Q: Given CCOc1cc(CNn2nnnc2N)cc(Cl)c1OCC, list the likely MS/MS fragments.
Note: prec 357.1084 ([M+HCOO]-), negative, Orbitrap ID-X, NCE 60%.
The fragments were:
42.010 = 13, 44.998 = 95, 84.031 = 100 CH2N5-
